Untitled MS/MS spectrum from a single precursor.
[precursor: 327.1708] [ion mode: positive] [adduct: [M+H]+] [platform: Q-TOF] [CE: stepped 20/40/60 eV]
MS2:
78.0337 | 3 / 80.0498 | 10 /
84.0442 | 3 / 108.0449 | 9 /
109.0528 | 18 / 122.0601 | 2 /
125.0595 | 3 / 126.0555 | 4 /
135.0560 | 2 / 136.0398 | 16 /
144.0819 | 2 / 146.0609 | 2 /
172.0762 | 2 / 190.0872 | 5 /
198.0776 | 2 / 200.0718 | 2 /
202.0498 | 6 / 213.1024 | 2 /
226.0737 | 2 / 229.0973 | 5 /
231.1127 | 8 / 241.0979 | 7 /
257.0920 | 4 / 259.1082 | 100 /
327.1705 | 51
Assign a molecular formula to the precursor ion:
C19H23N2O3+
What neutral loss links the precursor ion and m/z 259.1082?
C5H8
Formula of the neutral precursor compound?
C19H22N2O3
How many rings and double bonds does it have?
10
Annotated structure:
Cc1c(NC(=O)c2ccn(C)c(=O)c2)cccc1OC1CCCC1
